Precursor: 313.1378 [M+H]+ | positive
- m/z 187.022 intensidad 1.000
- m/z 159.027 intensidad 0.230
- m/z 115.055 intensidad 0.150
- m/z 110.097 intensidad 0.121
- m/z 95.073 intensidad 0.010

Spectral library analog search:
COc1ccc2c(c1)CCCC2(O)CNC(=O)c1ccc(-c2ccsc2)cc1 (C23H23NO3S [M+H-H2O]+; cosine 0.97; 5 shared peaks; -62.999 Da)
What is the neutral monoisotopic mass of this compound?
312.1296
Which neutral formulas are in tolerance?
C9H21ClN6O4 (-2.4 ppm), C18H20N2OS (+2.8 ppm), C12H20ClF3N4 (-7.5 ppm), C9H19F2N6O2P (+9.6 ppm); 41 CHNOPSFCl formulas within 10 ppm
Give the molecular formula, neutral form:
C18H20N2OS
Precursor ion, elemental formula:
C18H21N2OS+
Neutral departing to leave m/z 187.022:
C7H14N2
Sum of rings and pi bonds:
10
Compound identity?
N-(1-cyclopropylpyrrolidin-3-yl)-4-phenylthiophene-3-carboxamide
Assigned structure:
O=C(NC1CCN(C2CC2)C1)c1cscc1-c1ccccc1
Instrument:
Bruker timsTOF Pro 2
Energy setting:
40 eV
CCS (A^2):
175.0
